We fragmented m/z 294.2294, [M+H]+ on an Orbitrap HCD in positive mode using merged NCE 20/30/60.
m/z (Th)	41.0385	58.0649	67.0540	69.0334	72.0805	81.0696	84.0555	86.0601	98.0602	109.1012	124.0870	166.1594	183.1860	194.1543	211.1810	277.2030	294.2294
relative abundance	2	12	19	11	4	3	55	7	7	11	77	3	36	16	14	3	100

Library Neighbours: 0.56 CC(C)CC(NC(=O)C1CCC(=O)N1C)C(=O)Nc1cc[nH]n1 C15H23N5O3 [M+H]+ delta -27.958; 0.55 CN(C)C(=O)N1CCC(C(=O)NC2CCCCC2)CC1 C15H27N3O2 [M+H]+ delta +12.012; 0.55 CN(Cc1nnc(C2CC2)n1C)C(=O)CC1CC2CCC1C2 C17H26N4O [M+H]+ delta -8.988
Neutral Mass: 293.2216
Formula: C15H27N5O
Precursor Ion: C15H28N5O+
Fragments: 211.1810 C12H23N2O+; 194.1543 C12H20NO+; 183.1860 C11H23N2+; 124.0870 C6H10N3+; 84.0555 C3H6N3+; 69.0334 C4H5O+; 67.0540 C5H7+; 58.0649 C3H8N+
Smiles: CC(C)(C(=O)NCC1CCC(CN)CC1)n1ccc(N)n1
